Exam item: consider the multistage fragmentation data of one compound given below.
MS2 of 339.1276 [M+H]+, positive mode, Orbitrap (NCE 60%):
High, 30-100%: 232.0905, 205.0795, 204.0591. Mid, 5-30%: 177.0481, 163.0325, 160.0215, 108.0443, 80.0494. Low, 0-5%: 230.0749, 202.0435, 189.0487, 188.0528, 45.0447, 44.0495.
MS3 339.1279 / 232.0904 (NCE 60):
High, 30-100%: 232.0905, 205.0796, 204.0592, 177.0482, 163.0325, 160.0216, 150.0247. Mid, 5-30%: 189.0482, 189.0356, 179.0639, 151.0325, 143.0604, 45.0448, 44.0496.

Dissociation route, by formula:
C18H19N4OS+, minus C6H5NO gives C12H14N3S+
Write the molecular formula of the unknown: C18H18N4OS. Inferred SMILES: C1COc2ncccc2CN1c1ncnc2sc3c(c12)CCCC3.
